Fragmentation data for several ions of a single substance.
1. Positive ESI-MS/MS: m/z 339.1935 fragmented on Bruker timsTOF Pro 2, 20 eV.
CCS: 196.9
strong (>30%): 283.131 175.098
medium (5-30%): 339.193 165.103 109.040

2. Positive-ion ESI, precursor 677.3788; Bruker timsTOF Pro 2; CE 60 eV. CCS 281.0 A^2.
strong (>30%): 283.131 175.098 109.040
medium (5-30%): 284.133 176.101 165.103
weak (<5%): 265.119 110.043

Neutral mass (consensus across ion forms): 338.1862 from 339.1935 as [M+H]+, 338.1858 from 677.3788 as [2M+H]+
What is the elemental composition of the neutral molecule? C18H22N6O. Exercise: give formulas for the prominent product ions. from the [M+H]+ precursor, 283.131 C14H15N6O+, 175.098 C9H11N4+, 165.103 C9H13N2O+, 109.040 C5H5N2O+. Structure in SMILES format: Cc1cc(C(=O)Nc2cccc(-c3ncn(C)n3)c2)nn1C(C)(C)C.
